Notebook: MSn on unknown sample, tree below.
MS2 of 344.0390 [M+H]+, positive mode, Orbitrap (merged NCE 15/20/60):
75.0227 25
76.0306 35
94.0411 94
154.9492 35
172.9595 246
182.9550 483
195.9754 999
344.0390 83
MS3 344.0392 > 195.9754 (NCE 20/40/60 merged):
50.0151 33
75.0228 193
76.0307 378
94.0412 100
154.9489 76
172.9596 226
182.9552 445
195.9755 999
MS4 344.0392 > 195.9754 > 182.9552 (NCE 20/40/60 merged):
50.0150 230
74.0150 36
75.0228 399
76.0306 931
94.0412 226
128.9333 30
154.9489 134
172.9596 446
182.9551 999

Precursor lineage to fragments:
C16H15BrN3O+ -(C8H8N2O)-> C8H7BrN+
FORMULA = C16H14BrN3O
SMILES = CC(=Nn1c(C)cc(C)c(C#N)c1=O)c1ccc(Br)cc1
